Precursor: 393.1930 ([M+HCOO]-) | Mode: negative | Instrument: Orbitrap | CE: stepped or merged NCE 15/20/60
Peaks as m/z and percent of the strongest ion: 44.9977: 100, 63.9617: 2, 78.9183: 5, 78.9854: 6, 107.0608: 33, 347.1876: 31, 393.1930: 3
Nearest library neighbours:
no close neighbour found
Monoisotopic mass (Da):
348.1950
Chemical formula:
C21H24N4O
Assign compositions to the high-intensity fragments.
347.1876 C21H23N4O-, 107.0608 C6H7N2-
Losses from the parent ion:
CH2O2 (formic acid from the adduct) to 347.1876
Elucidated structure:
Cc1nc2c([nH]1)CC(C(=O)N1CCC(C#N)(c3ccccc3)CC1)CC2
